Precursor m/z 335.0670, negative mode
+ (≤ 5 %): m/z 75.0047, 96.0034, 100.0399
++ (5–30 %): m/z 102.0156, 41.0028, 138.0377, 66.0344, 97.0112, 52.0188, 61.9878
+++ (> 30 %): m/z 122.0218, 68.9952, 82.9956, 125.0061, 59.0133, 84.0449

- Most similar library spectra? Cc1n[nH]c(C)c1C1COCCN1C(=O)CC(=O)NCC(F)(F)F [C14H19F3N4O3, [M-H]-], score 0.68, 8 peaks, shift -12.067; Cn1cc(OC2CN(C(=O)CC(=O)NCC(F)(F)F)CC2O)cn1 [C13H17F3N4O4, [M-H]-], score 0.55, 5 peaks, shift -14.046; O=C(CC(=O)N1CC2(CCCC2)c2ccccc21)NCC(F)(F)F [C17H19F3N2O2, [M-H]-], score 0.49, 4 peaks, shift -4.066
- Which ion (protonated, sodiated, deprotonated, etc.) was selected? [M-H]-
- Formulas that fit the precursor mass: C10H14ClFN6O4 (-1.9 ppm), C17H18FO2PS (-1.9 ppm), C12H13N6O4P (+2.0 ppm), C13H15F3N2O3S (-3.8 ppm), C15H13FN2O6 (-4.4 ppm); 54 CHNOPSFCl formulas within 5 ppm
- Composition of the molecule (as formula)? C13H15F3N2O3S
- Proposed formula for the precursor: C13H14F3N2O3S-
- Degree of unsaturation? 6
- What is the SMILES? c1ccc(C2CN(C(=O)CC(=O)NCC(F)(F)F)CCO2)s1
- Instrument: Orbitrap ID-X
- Which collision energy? NCE 60
